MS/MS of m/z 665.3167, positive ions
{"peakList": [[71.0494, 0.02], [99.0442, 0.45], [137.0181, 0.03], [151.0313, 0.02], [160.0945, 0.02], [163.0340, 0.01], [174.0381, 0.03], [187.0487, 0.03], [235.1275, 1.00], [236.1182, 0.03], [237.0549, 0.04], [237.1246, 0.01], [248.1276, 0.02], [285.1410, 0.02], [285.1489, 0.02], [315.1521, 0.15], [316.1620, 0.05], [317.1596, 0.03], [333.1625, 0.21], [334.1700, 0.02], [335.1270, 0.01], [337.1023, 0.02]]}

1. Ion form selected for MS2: [2M+H]+
2. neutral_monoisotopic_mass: 332.1558
3. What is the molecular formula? C18H24N2O2S
4. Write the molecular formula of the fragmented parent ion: C36H49N4O4S2+
5. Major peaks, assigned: 235.1275 C13H19N2S+, 137.0181 C6H5N2S+, 99.0442 C5H7O2+
6. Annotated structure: C(#N)c1c(NC(=O)C2CCOC2)sc2c1CCC(C(C)(C)C)C2
7. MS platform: Bruker timsTOF Pro 2
8. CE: 60 eV
9. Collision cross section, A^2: 259.3
